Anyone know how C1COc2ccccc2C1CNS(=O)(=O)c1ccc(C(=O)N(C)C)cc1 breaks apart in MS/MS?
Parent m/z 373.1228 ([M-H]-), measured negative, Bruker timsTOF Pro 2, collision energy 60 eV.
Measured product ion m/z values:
strong (>30%): 148.0633 148.0764 163.0877 164.0710
medium (5-30%): 91.0412 92.0252 119.0378 120.0222 133.0656
weak (<5%): 121.0302 131.0490 227.0473
